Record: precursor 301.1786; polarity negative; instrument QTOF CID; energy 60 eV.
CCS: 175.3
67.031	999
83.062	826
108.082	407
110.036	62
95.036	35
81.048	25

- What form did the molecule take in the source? [M-H]-
- Formulas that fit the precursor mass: C7H24ClFN10 (+0.3 ppm), C15H22N6O (+1.2 ppm), C14H27ClN4O (-4.8 ppm), C9H24F2N6O3 (-6.3 ppm), C17H28F2S (-7.0 ppm); 16 CHNOPSFCl formulas within 10 ppm
- Give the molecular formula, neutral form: C15H22N6O
- Determine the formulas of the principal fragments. 110.036 C4H4N3O-, 95.036 C3H3N4-, 67.031 C3H3N2-
- What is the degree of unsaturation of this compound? 8
- Annotated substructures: amide; pyrazole
- Proposed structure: CC(C)n1ncnc1CNC(=O)c1ccnn1C1CCCC1
